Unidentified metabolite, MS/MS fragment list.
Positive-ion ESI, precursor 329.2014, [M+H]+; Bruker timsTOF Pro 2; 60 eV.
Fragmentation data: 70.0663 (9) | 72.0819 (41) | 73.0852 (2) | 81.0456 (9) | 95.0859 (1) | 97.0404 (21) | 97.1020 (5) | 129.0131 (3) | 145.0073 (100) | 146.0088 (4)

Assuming [M+H]+, subtracting the adduct gives 329.2014 - 1.0073 = 328.1941 Da for the neutral.
Of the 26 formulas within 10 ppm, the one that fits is C15H28N4O2S (+2.5 ppm, RDBE 4).
Interpreting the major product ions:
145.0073 C4H5N2O2S+, loss of C11H24N2
97.1020 C7H13+, loss of C8H16N4O2S
81.0456 C4H5N2+, loss of C11H24N2O2S
72.0819 C4H10N+, loss of C11H19N3O2S
70.0663 C4H8N+, loss of C11H21N3O2S
Spectrum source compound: CN(C)CCN(CC1CCCCC1)S(=O)(=O)c1cnn(C)c1, C15H28N4O2S.
